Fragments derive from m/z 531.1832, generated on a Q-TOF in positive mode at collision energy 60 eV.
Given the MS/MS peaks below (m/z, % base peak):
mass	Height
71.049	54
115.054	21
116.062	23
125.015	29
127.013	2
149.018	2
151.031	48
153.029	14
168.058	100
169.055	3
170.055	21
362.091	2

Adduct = [2M+H]+
Neutral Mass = 265.0870
Formula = C14H16ClNO2
Smiles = O=C(NC1CC1c1cccc(Cl)c1)C1CCCO1
